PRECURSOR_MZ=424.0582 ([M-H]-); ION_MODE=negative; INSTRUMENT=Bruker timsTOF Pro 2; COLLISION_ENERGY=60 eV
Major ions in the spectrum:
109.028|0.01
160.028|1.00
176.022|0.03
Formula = C18H14F3N3O4S
Groups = sulfonamide, benzene ring, pyrimidine, trifluoromethyl
Smiles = [nH]1c(=O)[nH]c2ccc(S(=O)(=O)N3CCc4c(cccc4C(F)(F)F)C3)cc2c1=O
